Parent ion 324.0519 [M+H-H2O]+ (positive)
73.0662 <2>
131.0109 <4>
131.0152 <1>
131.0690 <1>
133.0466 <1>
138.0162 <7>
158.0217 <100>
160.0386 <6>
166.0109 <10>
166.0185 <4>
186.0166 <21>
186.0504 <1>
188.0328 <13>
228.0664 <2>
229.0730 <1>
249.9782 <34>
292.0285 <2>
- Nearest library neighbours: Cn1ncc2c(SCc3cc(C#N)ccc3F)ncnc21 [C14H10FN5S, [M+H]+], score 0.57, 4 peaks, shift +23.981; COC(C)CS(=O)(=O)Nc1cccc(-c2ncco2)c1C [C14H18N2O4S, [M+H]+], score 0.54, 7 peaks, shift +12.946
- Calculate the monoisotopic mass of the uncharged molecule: 341.0545
- Possible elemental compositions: C12H14F3NO5S (+2.1 ppm), C13H13FN3O5P (-7.3 ppm), C14H13ClFN3O4 (-7.8 ppm), C9H16Cl2F3N3O3 (+9.1 ppm); 99 CHNOPSFCl formulas within 10 ppm
- Elemental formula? C12H14F3NO5S
- Ion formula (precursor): C12H13F3NO4S+
- Key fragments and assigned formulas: 249.9782 C8H3F3NO3S+, 188.0328 C8H5F3NO+, 186.0166 C8H3F3NO+, 158.0217 C7H3F3N+
- Which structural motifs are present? carboxylic acid, methoxy, aniline nitrogen, sulfonamide, benzene ring, trifluoromethyl
- Molecular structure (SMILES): COC(C)CS(=O)(=O)Nc1ccc(C(=O)O)c(C(F)(F)F)c1
- MS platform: Bruker timsTOF Pro 2
- Energy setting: 40 eV
- CCS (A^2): 162.8
